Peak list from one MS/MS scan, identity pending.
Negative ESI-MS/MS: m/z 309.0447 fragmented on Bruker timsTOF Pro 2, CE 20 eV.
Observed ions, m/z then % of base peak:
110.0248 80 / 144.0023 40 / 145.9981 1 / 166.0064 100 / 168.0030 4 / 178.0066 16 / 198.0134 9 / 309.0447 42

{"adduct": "[M-H]-", "formula": "C14H12ClFN2O3", "name": "N-(4-chloro-2-fluorophenyl)-3-[(furan-2-yl)formamido]propanamide", "smiles": "O=C(CCNC(=O)c1ccco1)Nc1ccc(Cl)cc1F"}
